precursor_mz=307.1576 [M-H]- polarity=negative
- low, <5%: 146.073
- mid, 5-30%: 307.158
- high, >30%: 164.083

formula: C18H20N4O
fragments: 164.083 C8H10N3O-
smiles: c1cc(CNC(=O)C2CCn3cncc3C2)cc2cc(C)[nH]c12
instrument: Bruker timsTOF Pro 2
collision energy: 20 eV
ccs: 183.8
